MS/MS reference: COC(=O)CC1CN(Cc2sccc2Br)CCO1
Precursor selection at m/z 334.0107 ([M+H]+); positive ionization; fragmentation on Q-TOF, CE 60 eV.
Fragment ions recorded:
data <- data.frame(mz = c(174.922, 96.004, 94.996, 69.987),
  intensity = c(1.00, 0.50, 0.08, 0.03),
  label = c("C5H4BrS+", "C5H4S+", "C5H3S+", NA))
Collision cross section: 160.8
